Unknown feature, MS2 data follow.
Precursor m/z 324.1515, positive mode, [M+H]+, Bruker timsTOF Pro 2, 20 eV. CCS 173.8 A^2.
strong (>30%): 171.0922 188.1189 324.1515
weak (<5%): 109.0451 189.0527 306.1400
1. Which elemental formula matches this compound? C19H18FN3O
2. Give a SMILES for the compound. O=C(Cc1ccccc1F)NCCc1ccn(-c2ccccc2)n1
